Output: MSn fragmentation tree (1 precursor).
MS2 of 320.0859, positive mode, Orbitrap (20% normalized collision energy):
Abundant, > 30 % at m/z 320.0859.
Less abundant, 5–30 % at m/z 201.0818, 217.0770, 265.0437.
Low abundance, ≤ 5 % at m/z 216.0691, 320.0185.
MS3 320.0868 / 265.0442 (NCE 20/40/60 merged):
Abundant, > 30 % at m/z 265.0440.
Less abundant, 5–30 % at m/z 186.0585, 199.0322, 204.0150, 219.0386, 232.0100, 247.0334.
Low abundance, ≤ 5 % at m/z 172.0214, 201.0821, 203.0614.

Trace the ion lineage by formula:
C15H15FN3O2S+, minus C3H5N gives C12H10FN2O2S+
Anyone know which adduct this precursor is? [M+H]+
Which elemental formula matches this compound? C15H14FN3O2S
Structure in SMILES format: c1c(N2C(CC)=NS(=O)(=O)c3cccnc32)ccc(F)c1C
Compound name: 3-ETHYL-4-(4-FLUORO-3-METHYLPHENYL)-4H-PYRIDO[2,3-E][1,2,4]THIADIAZINE 1,1-DIOXIDE
